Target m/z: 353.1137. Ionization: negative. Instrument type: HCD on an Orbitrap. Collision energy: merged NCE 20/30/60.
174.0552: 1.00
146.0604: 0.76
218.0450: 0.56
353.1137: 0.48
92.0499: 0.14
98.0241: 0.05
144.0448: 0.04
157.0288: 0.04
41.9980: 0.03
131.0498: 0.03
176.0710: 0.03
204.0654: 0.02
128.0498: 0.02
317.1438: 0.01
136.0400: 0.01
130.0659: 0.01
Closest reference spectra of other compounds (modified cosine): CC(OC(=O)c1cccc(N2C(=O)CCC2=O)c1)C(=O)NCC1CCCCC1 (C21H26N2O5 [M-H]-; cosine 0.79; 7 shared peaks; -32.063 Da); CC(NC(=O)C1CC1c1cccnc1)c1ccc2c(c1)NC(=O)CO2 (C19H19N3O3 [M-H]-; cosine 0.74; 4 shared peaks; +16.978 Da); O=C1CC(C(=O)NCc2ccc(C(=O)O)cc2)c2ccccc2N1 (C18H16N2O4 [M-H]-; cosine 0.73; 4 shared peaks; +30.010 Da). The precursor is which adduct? [M-H]-. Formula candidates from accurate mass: C17H20F2N2O2S (-1.1 ppm), C12H21ClF2N6S (+1.3 ppm), C19H18N2O5 (-1.7 ppm), C15H14F4N6 (-1.8 ppm), C12H23FN4O3S2 (+4.0 ppm); 45 CHNOPSFCl formulas within 5 ppm. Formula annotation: C19H18N2O5. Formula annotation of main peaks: 218.0450 C11H8NO4-, 174.0552 C10H8NO2-, 146.0604 C9H8NO-. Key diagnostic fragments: 41.9980 = cyanate. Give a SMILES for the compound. COc1cccc(N2CC(C(=O)Nc3cccc(C(=O)O)c3)CC2=O)c1. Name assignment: 3-({[1-(3-methoxyphenyl)-5-oxo-3-pyrrolidinyl]carbonyl}amino)benzoic acid.
